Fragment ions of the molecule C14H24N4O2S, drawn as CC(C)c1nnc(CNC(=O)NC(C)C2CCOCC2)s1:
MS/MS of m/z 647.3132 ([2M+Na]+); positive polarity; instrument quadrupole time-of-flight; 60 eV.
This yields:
(335.1515,1.00) [C14H24N4NaO2S+]
(206.0363,0.12) [C7H9N3NaOS+]
(180.0565,0.02) [C6H11N3NaS+]
Ion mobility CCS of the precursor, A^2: 248.8
